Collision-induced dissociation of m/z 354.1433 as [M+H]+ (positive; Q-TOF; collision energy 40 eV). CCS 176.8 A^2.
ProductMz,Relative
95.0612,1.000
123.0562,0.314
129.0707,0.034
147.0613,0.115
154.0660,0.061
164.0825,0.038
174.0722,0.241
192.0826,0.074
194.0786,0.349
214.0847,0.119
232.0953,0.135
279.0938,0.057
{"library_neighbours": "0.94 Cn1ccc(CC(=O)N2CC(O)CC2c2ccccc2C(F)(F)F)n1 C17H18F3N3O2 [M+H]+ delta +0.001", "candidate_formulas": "C12H21F6N3S (0.0 ppm), C17H18F3N3O2 (+2.6 ppm), C11H21ClFN7O3 (-5.2 ppm), C11H23ClF3N3O4 (+8.8 ppm), C18H24ClNO4 (-9.5 ppm); 66 CHNOPSFCl formulas within 10 ppm", "formula": "C17H18F3N3O2", "precursor_ion": "C17H19F3N3O2+", "fragments": "232.0953 C11H13F3NO+; 214.0847 C11H11F3N+", "smiles": "Cc1cc(CC(=O)N2CC(O)CC2c2ccccc2C(F)(F)F)n[nH]1", "name": "1-{4-hydroxy-2-[2-(trifluoromethyl)phenyl]pyrrolidin-1-yl}-2-(5-methyl-1H-pyrazol-3-yl)ethan-1-one"}
